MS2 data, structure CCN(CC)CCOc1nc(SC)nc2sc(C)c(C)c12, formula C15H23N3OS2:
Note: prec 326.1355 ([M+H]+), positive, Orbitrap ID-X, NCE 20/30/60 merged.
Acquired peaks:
- > 30 %: 75.0259 / 100.1116 / 253.0463
- 5–30 %: 44.0492 / 72.0803 / 205.0429 / 209.0202 / 238.0231 / 326.1355
- ≤ 5 %: 193.9966 / 237.0152
